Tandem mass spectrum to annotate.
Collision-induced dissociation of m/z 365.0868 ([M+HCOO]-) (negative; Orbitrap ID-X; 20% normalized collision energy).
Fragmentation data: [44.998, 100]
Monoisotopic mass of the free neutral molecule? 320.0885
Which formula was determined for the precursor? C16H12F3N4O3-
What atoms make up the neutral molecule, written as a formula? C15H11F3N4O
Calc. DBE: 11
What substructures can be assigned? nitrile; pyridine; trifluoromethyl
Putative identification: 3-(3-{[2-(trifluoromethyl)pyridin-4-yl]oxy}azetidin-1-yl)pyridine-2-carbonitrile
Molecular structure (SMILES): C1C(Oc2ccnc(C(F)(F)F)c2)CN1c1cccnc1C#N
